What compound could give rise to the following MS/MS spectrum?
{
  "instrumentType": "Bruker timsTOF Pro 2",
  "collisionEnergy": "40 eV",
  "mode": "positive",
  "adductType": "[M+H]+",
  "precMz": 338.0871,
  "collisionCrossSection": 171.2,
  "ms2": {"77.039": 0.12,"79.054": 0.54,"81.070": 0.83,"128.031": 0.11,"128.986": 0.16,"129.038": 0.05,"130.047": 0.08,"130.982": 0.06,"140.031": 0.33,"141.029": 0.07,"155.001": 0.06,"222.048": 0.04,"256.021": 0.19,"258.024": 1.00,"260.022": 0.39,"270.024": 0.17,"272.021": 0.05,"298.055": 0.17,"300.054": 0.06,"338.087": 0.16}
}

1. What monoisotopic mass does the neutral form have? 337.0793
2. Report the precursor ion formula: C16H15ClF2N3O+
3. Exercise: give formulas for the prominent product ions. 270.024 C11H7ClF2N3O+; 258.024 C10H7ClF2N3O+; 128.986 C4H2ClN2O+; 81.070 C6H9+; 79.054 C6H7+; 77.039 C6H5+
4. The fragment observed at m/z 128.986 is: C4H2ClN2O+
5. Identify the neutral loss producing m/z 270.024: C5H8
6. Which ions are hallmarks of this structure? 77.039 = phenyl
7. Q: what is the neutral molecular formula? C16H14ClF2N3O
8. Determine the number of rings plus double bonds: 10
9. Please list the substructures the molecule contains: aniline nitrogen, benzene ring, pyrrolidine, aryl fluoride, aryl chloride
10. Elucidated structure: CC12CC(CN1c1cnn(-c3ccc(F)cc3F)c(=O)c1Cl)C2
